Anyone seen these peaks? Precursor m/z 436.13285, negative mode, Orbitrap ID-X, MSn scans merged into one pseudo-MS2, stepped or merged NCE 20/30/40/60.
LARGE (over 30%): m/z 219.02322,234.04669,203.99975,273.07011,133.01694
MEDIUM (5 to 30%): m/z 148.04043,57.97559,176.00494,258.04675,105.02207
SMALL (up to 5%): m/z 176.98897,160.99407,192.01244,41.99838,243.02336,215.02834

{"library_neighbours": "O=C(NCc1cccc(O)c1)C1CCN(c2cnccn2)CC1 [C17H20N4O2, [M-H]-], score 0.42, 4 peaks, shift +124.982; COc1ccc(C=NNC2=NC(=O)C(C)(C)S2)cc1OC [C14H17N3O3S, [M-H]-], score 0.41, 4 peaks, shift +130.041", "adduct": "[M-H]-", "candidate_formulas": "C16H17F6N7O (+0.6 ppm), C23H23N3O4S (-1.8 ppm), C19H16F5N7 (+3.2 ppm); 106 CHNOPSFCl formulas within 5 ppm", "formula": "C23H23N3O4S", "smiles": "CCOc1ccccc1NC(=O)Cc1csc2nc(-c3ccc(OC)c(OC)c3)cn12", "name": "2-[6-(3,4-DIMETHOXYPHENYL)IMIDAZO[2,1-B][1,3]THIAZOL-3-YL]-N-(2-ETHOXYPHENYL)ACETAMIDE"}
